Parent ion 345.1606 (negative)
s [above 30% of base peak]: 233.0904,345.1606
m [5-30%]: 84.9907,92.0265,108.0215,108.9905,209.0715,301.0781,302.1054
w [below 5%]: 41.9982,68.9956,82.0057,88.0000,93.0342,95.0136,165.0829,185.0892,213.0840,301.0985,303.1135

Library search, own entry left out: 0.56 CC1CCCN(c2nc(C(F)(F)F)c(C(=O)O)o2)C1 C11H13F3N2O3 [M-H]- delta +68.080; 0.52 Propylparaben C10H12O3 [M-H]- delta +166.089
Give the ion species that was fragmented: [M-H]-
Neutral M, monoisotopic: 346.1681
Candidate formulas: C22H22N2O2 (-0.7 ppm), C15H27F4O2P (-1.7 ppm), C16H28Cl2N4 (-3.5 ppm), C9H27ClN8O2S (+3.6 ppm); 25 CHNOPSFCl formulas within 5 ppm
Formula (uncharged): C22H22N2O2
What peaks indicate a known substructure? 41.9982 = cyanate
Index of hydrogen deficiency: 13
Structure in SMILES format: CCCOc1cccc(C(=O)Nc2ccc(Cc3ccncc3)cc2)c1
Which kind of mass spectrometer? Orbitrap ID-X
CE: NCE 20/45/60 merged
